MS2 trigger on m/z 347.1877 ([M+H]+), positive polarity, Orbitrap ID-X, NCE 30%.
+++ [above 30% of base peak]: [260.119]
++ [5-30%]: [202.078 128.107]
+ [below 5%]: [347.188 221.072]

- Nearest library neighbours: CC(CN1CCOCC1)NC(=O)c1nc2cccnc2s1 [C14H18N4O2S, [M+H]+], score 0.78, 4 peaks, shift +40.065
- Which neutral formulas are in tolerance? C18H23FN4O2 (-0.2 ppm), C19H27N2O2P (-1.7 ppm), C20H27ClN2O (-2.2 ppm), C13H24ClFN8 (+2.2 ppm), C17H27FO6 (+3.6 ppm); 22 CHNOPSFCl formulas within 5 ppm
- Empirical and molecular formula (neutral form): C18H23FN4O2
- Give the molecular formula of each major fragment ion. 260.119 C14H15FN3O+, 202.078 C11H9FN3+, 128.107 C7H14NO+
- Structure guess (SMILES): Cc1nc2cc(F)cc(C(=O)NC(C)CN3CCOCC3)c2nc1C
